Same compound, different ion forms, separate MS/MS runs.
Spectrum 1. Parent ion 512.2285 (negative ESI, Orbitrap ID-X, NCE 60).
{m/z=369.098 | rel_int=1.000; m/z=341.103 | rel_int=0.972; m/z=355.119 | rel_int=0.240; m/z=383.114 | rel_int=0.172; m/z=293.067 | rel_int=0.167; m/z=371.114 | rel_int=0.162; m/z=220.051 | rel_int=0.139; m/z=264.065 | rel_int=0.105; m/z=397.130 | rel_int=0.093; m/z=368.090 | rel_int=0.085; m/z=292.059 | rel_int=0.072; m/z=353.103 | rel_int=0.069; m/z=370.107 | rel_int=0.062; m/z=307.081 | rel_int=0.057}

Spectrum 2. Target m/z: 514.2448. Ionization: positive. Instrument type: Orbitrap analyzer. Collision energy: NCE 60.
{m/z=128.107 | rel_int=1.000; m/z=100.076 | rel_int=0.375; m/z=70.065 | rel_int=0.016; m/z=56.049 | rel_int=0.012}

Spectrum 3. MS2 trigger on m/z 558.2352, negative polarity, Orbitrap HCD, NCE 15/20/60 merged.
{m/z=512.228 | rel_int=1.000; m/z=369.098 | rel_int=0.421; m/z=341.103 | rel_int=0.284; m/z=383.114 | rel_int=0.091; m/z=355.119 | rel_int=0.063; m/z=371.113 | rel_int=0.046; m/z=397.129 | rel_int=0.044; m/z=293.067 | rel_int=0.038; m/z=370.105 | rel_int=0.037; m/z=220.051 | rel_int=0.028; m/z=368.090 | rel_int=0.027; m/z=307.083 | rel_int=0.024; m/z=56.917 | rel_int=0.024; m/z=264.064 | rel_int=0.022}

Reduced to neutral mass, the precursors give 513.2358 from 512.2285 as [M-H]-, 513.2375 from 514.2448 as [M+H]+, 513.2370 from 558.2352 as [M+HCOO]-.
Formula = C29H31N5O4
Fragments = from the [M-H]- precursor, 371.114 C21H15N4O3-, 369.098 C21H13N4O3-, 355.119 C21H15N4O2-, 353.103 C21H13N4O2-, 341.103 C20H13N4O2-
Class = Benzenoids > Benzene and substituted derivatives > Anilides
Smiles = COc1cc2c(Nc3ccc(NC(=O)c4ccccc4)cc3)ncnc2cc1OCCCN1CCOCC1
